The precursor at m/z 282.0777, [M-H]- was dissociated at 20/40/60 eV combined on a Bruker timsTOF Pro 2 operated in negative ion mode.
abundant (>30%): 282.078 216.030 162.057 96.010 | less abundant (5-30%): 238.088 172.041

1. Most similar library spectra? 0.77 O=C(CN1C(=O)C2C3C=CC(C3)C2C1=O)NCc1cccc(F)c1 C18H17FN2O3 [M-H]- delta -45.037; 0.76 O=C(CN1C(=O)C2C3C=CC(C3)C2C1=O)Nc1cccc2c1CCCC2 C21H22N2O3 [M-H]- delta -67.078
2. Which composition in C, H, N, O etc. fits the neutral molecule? C16H13NO4
3. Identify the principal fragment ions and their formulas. 238.088 C15H12NO2-; 216.030 C11H6NO4-; 172.041 C10H6NO2-; 162.057 C9H8NO2-; 96.010 C4H2NO2-
4. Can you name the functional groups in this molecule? carboxylic acid, imide, benzene ring
5. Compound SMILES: O=C(O)c1cccc(N2C(=O)C3C4C=CC(C4)C3C2=O)c1
